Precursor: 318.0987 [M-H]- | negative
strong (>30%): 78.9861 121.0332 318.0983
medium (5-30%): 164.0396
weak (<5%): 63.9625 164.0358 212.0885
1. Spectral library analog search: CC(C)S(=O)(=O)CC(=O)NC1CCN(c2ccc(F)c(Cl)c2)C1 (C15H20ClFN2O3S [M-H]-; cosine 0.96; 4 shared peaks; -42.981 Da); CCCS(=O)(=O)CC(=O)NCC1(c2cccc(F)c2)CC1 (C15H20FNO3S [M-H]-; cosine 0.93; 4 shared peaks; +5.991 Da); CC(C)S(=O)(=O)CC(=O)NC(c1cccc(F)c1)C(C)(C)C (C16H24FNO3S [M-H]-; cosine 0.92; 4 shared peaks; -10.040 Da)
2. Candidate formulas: C14H17ClF3N3 (-1.0 ppm), C11H20F3NO4S (-1.7 ppm), C14H19F2NO3S (+1.9 ppm), C9H15ClFN9O (-3.9 ppm), C12H19ClFN5S (+8.2 ppm); 55 CHNOPSFCl formulas within 10 ppm
3. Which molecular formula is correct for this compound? C14H19F2NO3S
4. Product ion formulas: 164.0396 C5H10NO3S-; 121.0332 C4H9O2S-; 78.9861 CH3O2S-
5. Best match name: N-[2-(3,4-difluorophenyl)propyl]-2-(propane-1-sulfonyl)acetamide
6. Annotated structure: CCCS(=O)(=O)CC(=O)NCC(C)c1ccc(F)c(F)c1
7. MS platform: Bruker timsTOF Pro 2
8. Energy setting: 20 eV
9. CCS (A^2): 173.0
